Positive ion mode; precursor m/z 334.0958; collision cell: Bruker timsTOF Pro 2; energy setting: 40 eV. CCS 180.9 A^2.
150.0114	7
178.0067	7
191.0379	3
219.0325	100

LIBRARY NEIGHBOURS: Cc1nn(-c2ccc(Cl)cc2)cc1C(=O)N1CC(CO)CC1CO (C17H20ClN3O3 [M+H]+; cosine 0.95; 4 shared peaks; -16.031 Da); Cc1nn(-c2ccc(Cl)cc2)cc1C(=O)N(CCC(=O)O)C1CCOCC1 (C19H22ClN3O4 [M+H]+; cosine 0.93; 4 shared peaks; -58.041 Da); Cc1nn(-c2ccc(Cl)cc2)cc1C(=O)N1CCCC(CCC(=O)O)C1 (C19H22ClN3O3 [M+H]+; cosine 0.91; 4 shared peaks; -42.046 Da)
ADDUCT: [M+H]+
CANDIDATE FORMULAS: C9H16ClN9OS (-0.5 ppm), C16H16ClN3O3 (+1.5 ppm), C22H11N3O (-5.1 ppm), C10H16F4N3O3P (+6.0 ppm); 73 CHNOPSFCl formulas within 10 ppm
FORMULA: C16H16ClN3O3
FRAGMENTS: 219.0325 C11H8ClN2O+
GROUPS: carboxylic acid, amide, benzene ring, pyrrolidine, pyrazole, aryl chloride
SMILES: C1CCC(C(=O)O)N1C(=O)c1cn(-c2ccc(Cl)cc2)nc1C
